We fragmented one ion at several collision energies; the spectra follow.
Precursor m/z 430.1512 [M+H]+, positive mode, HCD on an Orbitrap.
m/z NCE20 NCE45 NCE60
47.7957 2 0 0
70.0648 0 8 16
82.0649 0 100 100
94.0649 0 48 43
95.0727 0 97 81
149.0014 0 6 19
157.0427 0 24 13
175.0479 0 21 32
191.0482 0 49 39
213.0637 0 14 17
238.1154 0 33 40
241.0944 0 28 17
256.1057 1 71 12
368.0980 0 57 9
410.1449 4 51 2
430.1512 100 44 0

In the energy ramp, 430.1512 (C18H23F3N5O2S+) starts as the base peak and 82.0649 (C5H8N+) ends as it.
FRAGMENTS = 410.1449 C18H22F2N5O2S+, 256.1057 C12H13F3N3+, 241.0944 C12H12F3N2+, 238.1154 C12H14F2N3+, 213.0637 C10H8F3N2+, 175.0479 C7H6F3N2+, 157.0427 C6H9N2OS+, 94.0649 C6H8N+
FORMULA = C18H22F3N5O2S
SMILES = n1(C(C)C)cnc(S(=O)(=O)N2CCC3CN(c4ccc(C(F)(F)F)cn4)CC32)c1
